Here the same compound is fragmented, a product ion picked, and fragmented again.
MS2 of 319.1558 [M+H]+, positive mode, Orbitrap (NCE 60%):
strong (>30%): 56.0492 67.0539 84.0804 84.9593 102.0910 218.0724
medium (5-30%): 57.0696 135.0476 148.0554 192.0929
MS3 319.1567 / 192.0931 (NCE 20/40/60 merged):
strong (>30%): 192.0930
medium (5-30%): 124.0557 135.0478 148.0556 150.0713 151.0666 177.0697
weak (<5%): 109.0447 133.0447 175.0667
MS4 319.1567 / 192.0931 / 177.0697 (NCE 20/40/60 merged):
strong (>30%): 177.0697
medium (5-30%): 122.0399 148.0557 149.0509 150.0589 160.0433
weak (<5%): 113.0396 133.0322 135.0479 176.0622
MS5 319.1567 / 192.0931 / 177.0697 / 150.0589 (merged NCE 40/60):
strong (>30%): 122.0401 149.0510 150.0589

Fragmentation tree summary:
C16H20FN4O2+, minus C6H9NO2 gives C10H11FN3+, minus CH3 gives C9H8FN3+, minus CHN gives C8H7FN2+
Formula:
C16H19FN4O2
Tentative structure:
Cn1nc(NC(=O)N2CCCC2CO)cc1-c1ccc(F)cc1
